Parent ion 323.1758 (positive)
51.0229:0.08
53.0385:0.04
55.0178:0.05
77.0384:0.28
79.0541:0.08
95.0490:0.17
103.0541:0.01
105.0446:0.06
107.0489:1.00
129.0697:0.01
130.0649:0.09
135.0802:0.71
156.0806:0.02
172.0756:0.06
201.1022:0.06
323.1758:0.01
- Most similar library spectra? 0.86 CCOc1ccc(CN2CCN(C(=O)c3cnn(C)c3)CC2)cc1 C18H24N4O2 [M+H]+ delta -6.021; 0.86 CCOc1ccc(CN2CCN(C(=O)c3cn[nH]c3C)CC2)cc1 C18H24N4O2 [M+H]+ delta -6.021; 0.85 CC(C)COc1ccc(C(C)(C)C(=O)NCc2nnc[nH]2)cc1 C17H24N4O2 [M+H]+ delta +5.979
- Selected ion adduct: [M+H]+
- Which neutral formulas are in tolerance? C20H22N2O2 (+1.2 ppm), C12H23F5N2O2 (+1.7 ppm), C17H23FN2O3 (-2.3 ppm), C10H20F2N8O2 (+2.5 ppm); 15 CHNOPSFCl formulas within 5 ppm
- What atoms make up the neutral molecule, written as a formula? C20H22N2O2
- Parent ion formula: C20H23N2O2+
- Present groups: amide; benzene ring; indole
- Identity: N-[(4-ETHOXYPHENYL)METHYL]-3-(1H-INDOL-4-YL)PROPANAMIDE
- SMILES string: CCOc1ccc(CNC(=O)CCc2cccc3[nH]ccc23)cc1
- MS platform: Orbitrap ID-X, MSn scans merged into one pseudo-MS2
- Energy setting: NCE 15/20/40/60 merged
